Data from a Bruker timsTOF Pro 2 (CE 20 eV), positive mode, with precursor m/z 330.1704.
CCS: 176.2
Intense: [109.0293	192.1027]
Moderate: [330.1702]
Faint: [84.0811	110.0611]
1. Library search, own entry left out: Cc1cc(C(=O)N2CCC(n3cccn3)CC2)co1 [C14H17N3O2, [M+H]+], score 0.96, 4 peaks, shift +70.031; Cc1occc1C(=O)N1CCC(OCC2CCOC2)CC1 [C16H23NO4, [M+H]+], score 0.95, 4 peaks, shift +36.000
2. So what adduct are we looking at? [M+H]+
3. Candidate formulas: C19H23NO4 (+1.3 ppm), C17H25F2NOS (+1.9 ppm), C12H20FN7O3 (+5.9 ppm), C16H27NO4S (-9.0 ppm), C14H21F2N5O2 (-9.7 ppm); 36 CHNOPSFCl formulas within 10 ppm
4. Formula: C19H23NO4
5. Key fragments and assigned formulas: 192.1027 C11H14NO2+, 109.0293 C6H5O2+
6. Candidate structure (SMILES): CCOc1ccccc1OC1CCN(C(=O)c2ccoc2C)CC1
7. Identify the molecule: 4-(2-ethoxyphenoxy)-1-(2-methylfuran-3-carbonyl)piperidine
